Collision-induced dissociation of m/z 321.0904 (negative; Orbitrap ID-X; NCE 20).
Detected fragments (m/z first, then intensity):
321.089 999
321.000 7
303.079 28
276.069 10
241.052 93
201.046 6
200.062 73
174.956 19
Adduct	[M-H]-
Candidate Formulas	C16H11FN6O (-0.5 ppm), C10H19ClN6O2S (-0.6 ppm), C16H19FN2S2 (+1.0 ppm), C7H20ClFN6O3S (-4.2 ppm), C11H20ClN4O3P (+4.7 ppm); 35 CHNOPSFCl formulas within 5 ppm
Formula	C16H11FN6O
Class	Benzodiazines
Smiles	O=C(NNc1nc2cc(F)ccc2n2cccc12)c1cnccn1
